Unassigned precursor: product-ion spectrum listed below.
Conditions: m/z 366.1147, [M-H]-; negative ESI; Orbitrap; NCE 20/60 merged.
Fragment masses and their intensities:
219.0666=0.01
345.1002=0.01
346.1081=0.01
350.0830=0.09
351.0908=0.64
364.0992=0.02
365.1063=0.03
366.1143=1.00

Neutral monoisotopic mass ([M-H]-): 366.1147 + 1.0073 = 367.1220 Da
Taking C22H14FN5 from the 48 candidates at 5 ppm (-3.7 ppm error, RDBE 18).
Product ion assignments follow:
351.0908 C21H10FN5-, loss of a methyl radical (CH3)
350.0830 C21H9FN5-, loss of CH4
The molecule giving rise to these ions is n1cccc2c1c1ncccc1c1nc(-c3c(C)[nH]c4ccc(F)cc34)[nH]c21 (C22H14FN5).
